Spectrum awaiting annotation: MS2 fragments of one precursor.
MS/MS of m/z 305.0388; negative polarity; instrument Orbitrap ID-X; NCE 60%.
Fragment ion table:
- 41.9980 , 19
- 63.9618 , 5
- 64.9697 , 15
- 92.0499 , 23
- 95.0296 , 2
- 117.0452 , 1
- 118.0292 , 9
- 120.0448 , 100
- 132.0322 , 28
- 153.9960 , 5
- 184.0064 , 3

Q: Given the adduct [M-H]-, what is the neutral mass? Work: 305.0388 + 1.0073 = 306.0461 Da.
Mass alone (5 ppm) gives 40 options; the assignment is C14H11FN2O3S, error -4.5 ppm, RDBE 10.
Annotated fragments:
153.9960 C6H4NO2S-, loss of C8H6FNO
132.0322 C7H4N2O-, loss of C7H6FO2S
120.0448 C7H6NO-, loss of C7H4FNO2S
118.0292 C7H4NO-, loss of C7H6FNO2S
92.0499 C6H6N-, loss of C8H4FNO3S
64.9697 HO2S-, loss of C14H9FN2O
63.9618 O2S-, loss of C14H10FN2O
41.9980 CNO-, loss of C13H10FNO2S; cyanate
Portions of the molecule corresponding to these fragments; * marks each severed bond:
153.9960 *Nc1ccccc1S(*)(=O)=O
120.0448 *C(=O)Nc1ccccc1*
118.0292 *C(=O)Nc1ccccc1*
92.0499 *Nc1ccccc1*
The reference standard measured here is 2-[(4-fluorophenyl)methyl]-3,4-dihydro-2H-1lambda6,2,4-benzothiadiazine-1,1,3-trione, C14H11FN2O3S, O=C1Nc2ccccc2S(=O)(=O)N1Cc1ccc(F)cc1.
